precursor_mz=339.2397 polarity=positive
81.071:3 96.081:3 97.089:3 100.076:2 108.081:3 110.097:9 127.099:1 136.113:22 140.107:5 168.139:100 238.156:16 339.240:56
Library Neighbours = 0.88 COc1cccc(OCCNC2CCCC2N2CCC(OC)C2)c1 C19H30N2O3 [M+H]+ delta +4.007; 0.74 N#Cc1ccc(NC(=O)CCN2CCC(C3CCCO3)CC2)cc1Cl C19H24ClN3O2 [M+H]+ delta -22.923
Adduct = [M+H]+
Candidate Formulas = C17H30N4O3 (+1.9 ppm), C15H35N2O4P (-3.0 ppm), C17H33ClF2N2 (+7.1 ppm), C14H34N4O3S (-8.1 ppm), C15H29F3N4O (+9.1 ppm); 18 CHNOPSFCl formulas within 10 ppm
Formula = C17H30N4O3
Fragments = 238.156 C12H20N3O2+, 168.139 C10H18NO+, 140.107 C8H14NO+, 136.113 C9H14N+, 110.097 C7H12N+, 97.089 C6H11N+
Rdbe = 5
Name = 4-(2-{[(1R,2S)-2-(3-methoxypyrrolidin-1-yl)cyclopentyl](methyl)amino}acetyl)piperazin-2-one
Smiles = COC1CCN(C2CCCC2N(C)CC(=O)N2CCNC(=O)C2)C1
Instrument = Bruker timsTOF Pro 2
Collision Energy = 20/40/60 eV combined
Ccs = 180.5
